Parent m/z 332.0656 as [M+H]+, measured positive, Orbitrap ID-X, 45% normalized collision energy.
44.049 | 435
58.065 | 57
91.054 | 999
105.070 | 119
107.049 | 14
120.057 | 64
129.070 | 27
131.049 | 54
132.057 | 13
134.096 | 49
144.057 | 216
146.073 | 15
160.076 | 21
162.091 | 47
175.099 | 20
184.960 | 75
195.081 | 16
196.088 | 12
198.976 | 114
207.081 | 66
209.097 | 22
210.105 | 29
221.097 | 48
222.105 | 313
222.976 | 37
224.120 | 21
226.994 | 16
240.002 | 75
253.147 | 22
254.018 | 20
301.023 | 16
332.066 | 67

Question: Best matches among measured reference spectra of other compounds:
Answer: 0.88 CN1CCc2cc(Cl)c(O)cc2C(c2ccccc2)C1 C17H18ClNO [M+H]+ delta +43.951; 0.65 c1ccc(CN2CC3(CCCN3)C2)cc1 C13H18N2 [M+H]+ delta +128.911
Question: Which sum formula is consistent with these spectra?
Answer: C17H18BrNO
Question: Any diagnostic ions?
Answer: 91.054 = benzyl/tropylium
Question: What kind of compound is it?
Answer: Benzazepines
Question: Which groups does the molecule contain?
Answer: phenol; tertiary amine; benzene ring; aryl bromide
Question: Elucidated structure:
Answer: Brc1cc2c(cc1O)C(c1ccccc1)CN(C)CC2
